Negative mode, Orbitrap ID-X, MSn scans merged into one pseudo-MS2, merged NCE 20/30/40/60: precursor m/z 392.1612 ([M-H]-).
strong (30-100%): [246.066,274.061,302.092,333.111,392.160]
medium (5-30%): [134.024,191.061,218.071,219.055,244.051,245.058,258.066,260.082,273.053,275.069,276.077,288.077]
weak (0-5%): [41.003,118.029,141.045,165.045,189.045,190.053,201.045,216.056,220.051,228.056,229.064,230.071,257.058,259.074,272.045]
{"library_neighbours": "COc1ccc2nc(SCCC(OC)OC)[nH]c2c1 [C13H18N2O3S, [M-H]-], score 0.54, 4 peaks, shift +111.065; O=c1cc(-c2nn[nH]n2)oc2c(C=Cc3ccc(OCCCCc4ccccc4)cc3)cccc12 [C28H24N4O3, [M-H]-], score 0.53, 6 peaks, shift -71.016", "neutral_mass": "393.1689", "formula": "C22H23N3O4", "class": "Organoheterocyclic compounds > Diazanaphthalenes > Benzodiazines", "groups": "methoxy; aniline nitrogen; benzene ring; pyrimidine; alkyne", "name": "Erlotinib", "smiles": "C#Cc1cccc(Nc2ncnc3cc(OCCOC)c(OCCOC)cc23)c1"}
